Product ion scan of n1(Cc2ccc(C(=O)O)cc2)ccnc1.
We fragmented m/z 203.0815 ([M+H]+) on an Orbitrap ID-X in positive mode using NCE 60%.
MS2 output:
strong (>30%): 107.0487
medium (5-30%): 77.0382 79.0538 95.0488 135.0437
